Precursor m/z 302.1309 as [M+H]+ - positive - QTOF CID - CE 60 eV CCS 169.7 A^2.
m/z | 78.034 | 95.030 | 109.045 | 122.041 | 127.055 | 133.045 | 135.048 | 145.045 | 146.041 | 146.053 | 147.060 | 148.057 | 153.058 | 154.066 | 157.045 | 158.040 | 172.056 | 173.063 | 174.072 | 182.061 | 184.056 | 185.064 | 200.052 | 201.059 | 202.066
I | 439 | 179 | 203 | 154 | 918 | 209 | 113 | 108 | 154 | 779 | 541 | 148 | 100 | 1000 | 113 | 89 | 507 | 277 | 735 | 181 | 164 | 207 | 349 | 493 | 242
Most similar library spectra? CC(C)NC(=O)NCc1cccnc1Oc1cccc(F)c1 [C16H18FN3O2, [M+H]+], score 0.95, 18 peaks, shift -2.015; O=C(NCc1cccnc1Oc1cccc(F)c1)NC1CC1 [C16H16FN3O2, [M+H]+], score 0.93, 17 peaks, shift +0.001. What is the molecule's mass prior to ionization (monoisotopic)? 301.1227. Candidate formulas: C13H17F2N3O3 (-0.6 ppm), C9H16FN9S (+0.9 ppm), C16H16FN3O2 (+3.2 ppm), C13H20FN3O2S (-8.0 ppm); 33 CHNOPSFCl formulas within 10 ppm. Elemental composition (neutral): C16H16FN3O2. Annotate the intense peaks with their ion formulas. 201.059 C12H8FNO+, 200.052 C12H7FNO+, 174.072 C11H9FN+, 172.056 C11H7FN+, 78.034 C5H4N+. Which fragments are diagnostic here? 109.045 = fluorobenzyl. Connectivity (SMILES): O=C(NCc1cccnc1Oc1cccc(F)c1)N1CCC1. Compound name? N-{[2-(3-fluorophenoxy)pyridin-3-yl]methyl}azetidine-1-carboxamide.
